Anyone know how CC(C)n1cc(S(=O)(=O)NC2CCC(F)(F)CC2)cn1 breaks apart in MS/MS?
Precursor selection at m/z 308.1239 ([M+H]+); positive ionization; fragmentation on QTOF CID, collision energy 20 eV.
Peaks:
peak_mz: 99.0609; 148.0181; 226.0648; 246.0713; 266.0776; 308.1245
Relative intensity: 23; 10; 7; 19; 100; 92
assignment: C6H8F+; -; C9H12N3O2S+; C9H13FN3O2S+; C9H14F2N3O2S+; C12H20F2N3O2S+
CCS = 176.3
